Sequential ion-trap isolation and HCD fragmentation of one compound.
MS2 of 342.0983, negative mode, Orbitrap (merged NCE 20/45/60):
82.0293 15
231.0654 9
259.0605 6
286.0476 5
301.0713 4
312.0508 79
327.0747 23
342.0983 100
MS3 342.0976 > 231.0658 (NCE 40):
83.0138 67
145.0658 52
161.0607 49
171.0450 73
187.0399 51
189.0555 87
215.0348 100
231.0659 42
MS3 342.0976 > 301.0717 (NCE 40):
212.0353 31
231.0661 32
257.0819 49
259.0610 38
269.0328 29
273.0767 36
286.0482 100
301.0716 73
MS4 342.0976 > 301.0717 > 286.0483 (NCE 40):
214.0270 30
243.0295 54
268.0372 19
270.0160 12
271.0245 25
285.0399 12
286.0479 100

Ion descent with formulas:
C18H16NO6- -(C5H5NO2)-> C13H11O4-
C18H16NO6- -(C2H3N)-> C16H13O6- -(CH3)-> C15H10O6-
1. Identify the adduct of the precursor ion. [M-H]-
2. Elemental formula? C18H17NO6
3. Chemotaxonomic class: Benzenoids > Benzene and substituted derivatives
4. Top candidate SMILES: CC(=O)c1c(O)c(C)c(O)c2c1OC1=CC(=O)C(=C(C)N)C(=O)C12C
5. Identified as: Usenamine A
6. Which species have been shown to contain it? Dolichousnea longissima
